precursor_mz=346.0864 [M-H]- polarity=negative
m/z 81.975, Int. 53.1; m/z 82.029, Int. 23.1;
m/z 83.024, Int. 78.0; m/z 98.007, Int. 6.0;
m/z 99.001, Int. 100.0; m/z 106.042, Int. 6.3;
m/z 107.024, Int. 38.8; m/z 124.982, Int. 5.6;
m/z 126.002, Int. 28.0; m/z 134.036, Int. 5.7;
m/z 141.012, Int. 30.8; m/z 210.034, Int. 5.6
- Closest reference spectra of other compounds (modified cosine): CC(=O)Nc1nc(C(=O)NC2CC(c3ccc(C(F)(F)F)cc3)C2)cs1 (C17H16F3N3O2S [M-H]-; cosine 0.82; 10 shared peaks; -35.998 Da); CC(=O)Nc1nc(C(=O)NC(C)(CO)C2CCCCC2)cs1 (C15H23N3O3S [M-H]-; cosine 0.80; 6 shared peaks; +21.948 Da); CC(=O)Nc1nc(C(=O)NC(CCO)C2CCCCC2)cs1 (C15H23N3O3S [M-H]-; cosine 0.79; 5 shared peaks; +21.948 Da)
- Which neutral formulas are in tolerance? C16H17N3O4S (-0.9 ppm), C10H20Cl2FN5O3 (+2.7 ppm), C21H14FNO3 (-6.0 ppm), C13H19Cl2N5O2 (+6.0 ppm); 89 CHNOPSFCl formulas within 10 ppm
- From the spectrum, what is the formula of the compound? C16H17N3O4S
- Exam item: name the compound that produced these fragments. N-[4-(8-methoxy-2,3,4,5-tetrahydro-1,4-benzoxazepine-4-carbonyl)-1,3-thiazol-2-yl]acetamide
- Putative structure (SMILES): COc1ccc2c(c1)OCCN(C(=O)c1csc(NC(C)=O)n1)C2
- Which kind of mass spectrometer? Bruker timsTOF Pro 2
- Energy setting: 60 eV
- CCS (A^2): 183.8
